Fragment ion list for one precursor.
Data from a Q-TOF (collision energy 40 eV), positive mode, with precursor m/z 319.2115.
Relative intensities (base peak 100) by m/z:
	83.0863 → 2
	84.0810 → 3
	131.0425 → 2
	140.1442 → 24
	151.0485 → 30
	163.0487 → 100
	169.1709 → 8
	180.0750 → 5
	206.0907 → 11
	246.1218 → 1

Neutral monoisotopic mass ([M+H]+): 319.2115 - 1.0073 = 318.2042 Da
Of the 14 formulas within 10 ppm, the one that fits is C15H25F3N4 (+3.4 ppm, RDBE 4).
Fragment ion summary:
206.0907 C8H11F3N3+, loss of C7H15N
169.1709 C10H21N2+, loss of C5H5F3N2
163.0487 C6H6F3N2+, loss of C9H20N2
151.0485 C5H6F3N2+, loss of C10H20N2
140.1442 C9H18N+, loss of C6H8F3N3
We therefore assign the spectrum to CC1(C)CC(NCc2nccn2CC(F)(F)F)CC(C)(C)N1, a compound of formula C15H25F3N4.
